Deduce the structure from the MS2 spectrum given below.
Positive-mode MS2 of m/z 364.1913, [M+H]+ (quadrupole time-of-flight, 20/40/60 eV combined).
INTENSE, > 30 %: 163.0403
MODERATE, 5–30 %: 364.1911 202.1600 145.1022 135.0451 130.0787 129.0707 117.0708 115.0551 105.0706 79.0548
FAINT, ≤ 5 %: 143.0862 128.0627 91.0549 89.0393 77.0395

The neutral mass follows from [M+H]+ as 364.1913 - 1.0073 = 363.1840 Da.
Only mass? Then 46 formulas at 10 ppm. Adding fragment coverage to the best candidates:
C20H26FNO4 -1.6 ppm, 100%
C23H25NO3 +1.6 ppm, 100%
C20H29NO3S -7.7 ppm, 100%
Candidate C23H25NO3 preferred (+1.6 ppm, RDBE 12); candidates such as C20H26FNO4 achieve the same coverage only with more heteroatom kinds.
Proposed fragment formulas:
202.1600 C14H20N+, loss of C9H6O3
163.0403 C9H7O3+, loss of C14H19N
145.1022 C11H13+, loss of C12H13NO3
130.0787 C10H10+, loss of C13H16NO3
117.0708 C9H9+, loss of C14H17NO3
105.0706 C8H9+, loss of C15H17NO3
79.0548 C6H7+, loss of C17H19NO3
Parts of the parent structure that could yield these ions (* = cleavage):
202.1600 *N(C1CC1)C1CC(c2ccccc2C)C1
163.0403 *C(=O)c1ccc(CC(=O)O)cc1
145.1022 *C1CC(c2ccccc2C)C1
130.0787 *c1ccccc1C1CC(*)C1
Structure: Cc1ccccc1C1CC(N(C(=O)c2ccc(CC(=O)O)cc2)C2CC2)C1 (C23H25NO3).
